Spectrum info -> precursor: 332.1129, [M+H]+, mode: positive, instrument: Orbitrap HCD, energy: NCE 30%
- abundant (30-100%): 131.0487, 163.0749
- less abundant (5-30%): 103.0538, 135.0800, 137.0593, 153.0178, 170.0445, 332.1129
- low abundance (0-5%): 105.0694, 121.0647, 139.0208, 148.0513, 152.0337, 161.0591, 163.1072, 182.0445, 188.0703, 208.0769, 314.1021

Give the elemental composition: C17H17NO6. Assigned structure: COc1cccc2c1OCC(NC(=O)c1cc(C)c(C(=O)O)o1)C2.
